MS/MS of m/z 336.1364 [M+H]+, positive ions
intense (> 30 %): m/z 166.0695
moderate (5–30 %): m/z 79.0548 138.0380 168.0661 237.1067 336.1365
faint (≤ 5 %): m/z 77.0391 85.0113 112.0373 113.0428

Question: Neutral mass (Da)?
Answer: 335.1279
Question: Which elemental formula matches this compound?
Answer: C14H20F3N3OS
Question: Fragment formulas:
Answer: 237.1067 C12H17N2OS+
Question: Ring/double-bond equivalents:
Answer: 5
Question: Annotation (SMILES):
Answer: CC(NC(=O)CCNCC(F)(F)F)c1nc2c(s1)CCCC2
Question: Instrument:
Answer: Bruker timsTOF Pro 2
Question: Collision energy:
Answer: stepped 20/40/60 eV
Question: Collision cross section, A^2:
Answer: 171.0
